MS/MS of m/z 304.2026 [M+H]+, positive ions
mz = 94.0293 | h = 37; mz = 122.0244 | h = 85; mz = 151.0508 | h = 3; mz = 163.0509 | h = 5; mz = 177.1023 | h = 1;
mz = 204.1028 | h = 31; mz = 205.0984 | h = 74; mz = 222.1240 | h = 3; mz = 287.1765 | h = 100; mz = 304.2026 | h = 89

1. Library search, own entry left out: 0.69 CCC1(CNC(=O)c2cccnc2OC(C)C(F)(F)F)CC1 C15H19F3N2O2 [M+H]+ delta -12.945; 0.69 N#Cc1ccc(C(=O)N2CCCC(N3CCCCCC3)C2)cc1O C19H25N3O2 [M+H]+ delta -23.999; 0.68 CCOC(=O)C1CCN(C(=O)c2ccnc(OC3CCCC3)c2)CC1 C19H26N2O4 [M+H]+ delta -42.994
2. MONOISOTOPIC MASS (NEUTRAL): 303.1947
3. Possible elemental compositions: C10H25N9S (-0.1 ppm), C17H25N3O2 (+2.1 ppm), C12H25F4N3O (+6.4 ppm), C12H23F2N7 (-9.8 ppm); 10 CHNOPSFCl formulas within 10 ppm
4. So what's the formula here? C17H25N3O2
5. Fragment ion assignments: 287.1765 C17H23N2O2+; 222.1240 C11H16N3O2+; 205.0984 C11H13N2O2+; 204.1028 C12H14NO2+; 163.0509 C8H7N2O2+; 151.0508 C7H7N2O2+; 122.0244 C6H4NO2+; 94.0293 C5H4NO+
6. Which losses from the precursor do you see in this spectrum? H3N (ammonia) to 287.1765
7. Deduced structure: NC1CCCN(C(=O)c2ccnc(OC3CCCCC3)c2)C1
8. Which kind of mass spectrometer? Bruker timsTOF Pro 2
9. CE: 20/40/60 eV combined
10. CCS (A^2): 189.4
